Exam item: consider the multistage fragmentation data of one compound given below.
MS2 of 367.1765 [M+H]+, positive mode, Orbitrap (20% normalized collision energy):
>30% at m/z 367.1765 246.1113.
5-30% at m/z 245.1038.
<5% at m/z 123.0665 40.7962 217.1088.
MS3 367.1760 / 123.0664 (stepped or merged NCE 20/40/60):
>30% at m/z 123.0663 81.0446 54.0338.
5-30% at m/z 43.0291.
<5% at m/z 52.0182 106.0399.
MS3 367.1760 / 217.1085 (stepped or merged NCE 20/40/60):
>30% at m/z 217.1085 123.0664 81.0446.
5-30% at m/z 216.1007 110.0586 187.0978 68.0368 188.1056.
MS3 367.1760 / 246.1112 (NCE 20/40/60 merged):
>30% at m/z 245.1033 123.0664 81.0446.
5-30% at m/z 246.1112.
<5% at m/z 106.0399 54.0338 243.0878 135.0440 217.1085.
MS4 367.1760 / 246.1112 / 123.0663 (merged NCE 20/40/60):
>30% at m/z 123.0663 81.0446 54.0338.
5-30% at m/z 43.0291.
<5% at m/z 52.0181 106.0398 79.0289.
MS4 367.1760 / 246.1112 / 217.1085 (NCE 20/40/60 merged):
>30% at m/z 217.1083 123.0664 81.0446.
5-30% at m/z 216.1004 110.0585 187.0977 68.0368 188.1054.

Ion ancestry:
C20H23N4O3+, minus C15H16O3 gives C5H7N4+
C20H23N4O3+, minus C9H10O2 gives C11H13N4O+
C20H23N4O3+, minus C8H9O gives C12H14N4O2+, minus C7H7O2 gives C5H7N4+
C20H23N4O3+, minus C8H9O gives C12H14N4O2+, minus CHO gives C11H13N4O+
Q: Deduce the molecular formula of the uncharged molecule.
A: C20H22N4O3
Q: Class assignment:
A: Benzenoids > Phenol ethers > Anisoles
Q: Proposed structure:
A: COc1ccc(COc2ccc(Cc3cnc(N)nc3N)cc2OC)cc1
